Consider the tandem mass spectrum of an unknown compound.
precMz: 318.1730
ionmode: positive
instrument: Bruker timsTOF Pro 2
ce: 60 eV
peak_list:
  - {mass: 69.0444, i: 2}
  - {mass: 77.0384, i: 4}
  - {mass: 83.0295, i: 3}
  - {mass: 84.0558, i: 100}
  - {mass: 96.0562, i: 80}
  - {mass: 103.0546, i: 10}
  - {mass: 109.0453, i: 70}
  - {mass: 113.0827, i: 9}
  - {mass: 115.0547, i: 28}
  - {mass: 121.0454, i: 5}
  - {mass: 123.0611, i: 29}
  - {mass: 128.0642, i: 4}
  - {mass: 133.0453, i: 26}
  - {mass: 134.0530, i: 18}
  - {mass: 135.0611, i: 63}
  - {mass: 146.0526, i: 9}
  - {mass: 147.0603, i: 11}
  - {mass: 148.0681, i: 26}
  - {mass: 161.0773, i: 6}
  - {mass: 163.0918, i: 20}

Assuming [M+H]+, subtracting the adduct gives 318.1730 - 1.0073 = 317.1657 Da for the neutral.
Tolerance 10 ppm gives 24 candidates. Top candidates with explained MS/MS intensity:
C16H20FN5O +1.7 ppm, 100%
C13H21F2N5O2 -1.9 ppm, 88%
C14H25FN3O2P -3.5 ppm, 85%
C15H25ClFN3O -4.1 ppm, 56%
C13H24FN5OS -8.9 ppm, 85%
Going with C16H20FN5O here - most fragments fit it, +1.7 ppm off, RDBE 9.
MS2 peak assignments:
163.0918 C11H12F+, loss of C5H9N5O
148.0681 C10H9F+, loss of C6H12N5O
135.0611 C9H8F+, loss of C7H13N5O
133.0453 C9H6F+, loss of C7H15N5O
123.0611 C8H8F+, loss of C8H13N5O
115.0547 C9H7+, loss of C7H14FN5O
109.0453 C7H6F+, loss of C9H15N5O; fluorobenzyl
96.0562 C4H6N3+, loss of C12H15FN2O
84.0558 C3H6N3+, loss of C13H15FN2O
Fragmentation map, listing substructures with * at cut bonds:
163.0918 *C1c2cccc(F)c2CCC1C
148.0681 *C1CCc2c(F)cccc2C1*
123.0611 *CCc1c(*)cccc1F
109.0453 *Cc1c(*)cccc1F
Spectrum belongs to 1-(5-fluoro-2-methyl-1,2,3,4-tetrahydronaphthalen-1-yl)-3-[(1-methyl-1H-1,2,4-triazol-5-yl)methyl]urea (C16H20FN5O); structure given as CC1CCc2c(F)cccc2C1NC(=O)NCc1ncnn1C.
